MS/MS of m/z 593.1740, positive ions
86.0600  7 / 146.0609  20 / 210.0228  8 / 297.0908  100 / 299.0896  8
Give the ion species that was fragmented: [2M+H]+
Neutral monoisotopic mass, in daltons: 296.0831
Molecular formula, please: C13H16N2O4S
Give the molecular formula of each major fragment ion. 210.0228 C9H8NO3S+, 146.0609 C9H8NO+, 86.0600 C4H8NO+
Substructures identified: lactam; sulfonamide; benzene ring; morpholine
Give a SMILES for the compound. O=C1NCCc2ccc(S(=O)(=O)N3CCOCC3)cc21
Instrument: Bruker timsTOF Pro 2
Which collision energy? stepped 20/40/60 eV
Collision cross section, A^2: 230.0
